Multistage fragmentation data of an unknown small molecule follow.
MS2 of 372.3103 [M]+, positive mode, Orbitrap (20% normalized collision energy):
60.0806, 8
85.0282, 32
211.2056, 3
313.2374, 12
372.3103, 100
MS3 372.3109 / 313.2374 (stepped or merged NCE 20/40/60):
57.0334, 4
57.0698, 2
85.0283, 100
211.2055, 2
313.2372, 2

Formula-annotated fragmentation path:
C21H42NO4+, minus C3H9N gives C18H33O4+
Determine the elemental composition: C21H42NO4+
Assign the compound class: Organonitrogen compounds / Quaternary ammonium salts
In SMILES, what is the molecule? CCCCCCCCCCCCCC(=O)OC(CC(=O)O)C[N+](C)(C)C
Known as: Tetradecanoylcarnitine
